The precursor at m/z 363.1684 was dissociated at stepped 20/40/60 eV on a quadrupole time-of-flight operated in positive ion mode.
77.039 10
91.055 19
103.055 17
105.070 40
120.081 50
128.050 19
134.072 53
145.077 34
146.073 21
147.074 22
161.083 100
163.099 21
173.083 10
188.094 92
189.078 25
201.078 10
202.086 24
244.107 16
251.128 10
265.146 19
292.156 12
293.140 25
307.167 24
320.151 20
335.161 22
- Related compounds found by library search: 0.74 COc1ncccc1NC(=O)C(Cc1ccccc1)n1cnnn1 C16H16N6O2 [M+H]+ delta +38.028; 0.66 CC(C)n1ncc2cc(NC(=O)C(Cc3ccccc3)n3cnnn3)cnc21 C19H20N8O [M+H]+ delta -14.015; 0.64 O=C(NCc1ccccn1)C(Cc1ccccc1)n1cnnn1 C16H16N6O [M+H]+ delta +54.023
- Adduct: [M+H]+
- Which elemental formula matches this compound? C18H18N8O
- Elemental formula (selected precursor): C18H19N8O+
- Annotated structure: Cc1nn(C)c2ncc(NC(=O)C(Cc3ccccc3)n3cnnn3)cc12
- Give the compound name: N-{1,3-dimethyl-1H-pyrazolo[3,4-b]pyridin-5-yl}-3-phenyl-2-(1H-1,2,3,4-tetrazol-1-yl)propanamide
